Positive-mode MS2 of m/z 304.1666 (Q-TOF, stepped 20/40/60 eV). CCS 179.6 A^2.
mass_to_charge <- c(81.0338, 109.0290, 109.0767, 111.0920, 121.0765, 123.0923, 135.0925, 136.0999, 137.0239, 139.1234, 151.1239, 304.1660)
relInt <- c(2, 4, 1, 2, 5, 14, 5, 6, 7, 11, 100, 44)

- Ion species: [M+H]+
- Proposed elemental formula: C16H21N3O3
- Annotation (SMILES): CCc1nn(C)c(CC)c1CNC(=O)c1cc(O)cc(O)c1
